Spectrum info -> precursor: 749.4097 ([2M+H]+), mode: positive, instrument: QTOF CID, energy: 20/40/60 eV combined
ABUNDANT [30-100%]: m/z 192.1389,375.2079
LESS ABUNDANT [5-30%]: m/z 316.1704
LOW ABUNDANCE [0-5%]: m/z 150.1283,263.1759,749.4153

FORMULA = C21H27FN2O3
SMILES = C(CNC(=O)C12CC3CC(CC(NC(C)=O)(C3)C1)C2)Oc1ccccc1F
